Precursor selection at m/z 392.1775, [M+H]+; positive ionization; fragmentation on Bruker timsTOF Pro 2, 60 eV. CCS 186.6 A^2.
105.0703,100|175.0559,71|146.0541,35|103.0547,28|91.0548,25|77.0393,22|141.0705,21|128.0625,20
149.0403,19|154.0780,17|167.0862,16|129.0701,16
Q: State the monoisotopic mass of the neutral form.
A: 391.1696
Q: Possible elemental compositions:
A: C23H22FN3O2 (+1.6 ppm), C15H32ClF2N3S2 (+2.0 ppm), C12H30FN5O4S2 (-5.4 ppm), C22H30ClNOS (-8.8 ppm), C17H29NO7S (+9.6 ppm); 100 CHNOPSFCl formulas within 10 ppm
Q: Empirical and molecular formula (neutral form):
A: C23H22FN3O2
Q: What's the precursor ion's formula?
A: C23H23FN3O2+
Q: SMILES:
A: O=C(NCc1cccc(Cn2ccnc2)c1)C1CC12CCOc1ccc(F)cc12
